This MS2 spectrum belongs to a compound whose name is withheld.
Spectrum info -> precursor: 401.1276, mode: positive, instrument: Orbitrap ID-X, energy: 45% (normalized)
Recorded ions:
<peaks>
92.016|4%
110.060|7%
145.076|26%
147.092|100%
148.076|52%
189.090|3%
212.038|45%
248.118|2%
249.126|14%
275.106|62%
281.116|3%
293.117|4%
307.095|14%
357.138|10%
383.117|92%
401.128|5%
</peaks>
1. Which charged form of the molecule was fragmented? [M+H]+
2. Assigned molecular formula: C19H20N4O4S
3. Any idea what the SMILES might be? O=C(Nc1c(C)nc2ccc(C)cn2c1=O)c1ccc(S(=O)(=O)N(C)C)cc1
